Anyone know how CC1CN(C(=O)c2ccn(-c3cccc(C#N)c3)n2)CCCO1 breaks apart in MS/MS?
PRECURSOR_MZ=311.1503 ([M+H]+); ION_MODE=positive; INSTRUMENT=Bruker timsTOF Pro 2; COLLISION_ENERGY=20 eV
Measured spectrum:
(311.151, 1000)(C17H19N4O2+)  (254.104, 119)(C15H14N2O2+)  (253.109, 372)(C14H13N4O+)  (196.051, 437)(C11H6N3O+)  (98.097, 278)(C6H12N+)
